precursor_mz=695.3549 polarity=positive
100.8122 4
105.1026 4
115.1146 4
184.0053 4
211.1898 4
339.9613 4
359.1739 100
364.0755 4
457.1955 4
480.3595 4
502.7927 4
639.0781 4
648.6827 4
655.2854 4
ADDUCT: [2M+Na]+
NEUTRAL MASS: 336.1838
FORMULA: C21H24N2O2
RDBE: 11
SMILES: Cc1cc2c(cc1C)C1(CCO2)CC1C(=O)NC(C)c1ccccn1
INSTRUMENT: Bruker timsTOF Pro 2
COLLISION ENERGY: 40 eV
CCS: 274.6
